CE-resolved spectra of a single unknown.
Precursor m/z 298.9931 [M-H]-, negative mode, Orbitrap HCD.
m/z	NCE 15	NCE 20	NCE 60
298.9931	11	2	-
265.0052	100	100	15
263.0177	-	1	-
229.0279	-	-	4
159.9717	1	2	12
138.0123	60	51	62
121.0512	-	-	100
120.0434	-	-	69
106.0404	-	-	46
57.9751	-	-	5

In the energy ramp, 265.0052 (C11H7Cl2N4-) starts as the base peak and 121.0512 (C5H5N4-) ends as it.
1. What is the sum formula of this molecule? C11H10Cl2N4S
2. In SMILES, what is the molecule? Cc1cc2n(n1)SC(Nc1cc(Cl)ccc1Cl)N2
3. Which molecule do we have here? N-(2,5-dichlorophenyl)-6-methyl-1,2-dihydropyrazolo[1,5-b][1,2,4]thiadiazol-2-amine
